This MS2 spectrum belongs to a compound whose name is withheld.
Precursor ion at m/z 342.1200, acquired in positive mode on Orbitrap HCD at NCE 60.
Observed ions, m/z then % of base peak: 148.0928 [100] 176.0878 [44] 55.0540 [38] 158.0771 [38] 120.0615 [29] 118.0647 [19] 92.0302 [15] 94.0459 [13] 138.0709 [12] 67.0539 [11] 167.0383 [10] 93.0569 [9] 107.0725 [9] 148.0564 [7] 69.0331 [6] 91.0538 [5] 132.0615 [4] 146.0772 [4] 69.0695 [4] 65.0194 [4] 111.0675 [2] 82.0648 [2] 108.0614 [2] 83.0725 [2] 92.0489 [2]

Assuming [M+H]+, what neutral mass results? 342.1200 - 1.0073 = 341.1127 Da.
32 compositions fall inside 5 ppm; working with C14H17F2N5OS (+1.6 ppm; RDBE 8).
Annotated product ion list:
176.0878 C8H12F2NO+, loss of C6H6N4S
158.0771 C8H10F2N+, loss of C6H8N4OS
148.0928 C7H12F2N+, loss of C7H6N4OS
138.0709 C8H9FN+, loss of C6H9FN4OS
120.0615 C5H8F2N+, loss of C9H10N4OS
94.0459 C3H6F2N+, loss of C11H12N4OS
92.0302 C3H4F2N+, loss of C11H14N4OS
67.0539 C5H7+, loss of C9H11F2N5OS
55.0540 C4H7+, loss of C10H11F2N5OS
Candidate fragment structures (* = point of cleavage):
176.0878 *C(=O)C1CCN(CC(F)F)CC1
148.0928 *C1CCN(CC(F)F)CC1
It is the C14H17F2N5OS compound drawn as O=C(Nc1cn[nH]c1-c1nccs1)C1CCN(CC(F)F)CC1.
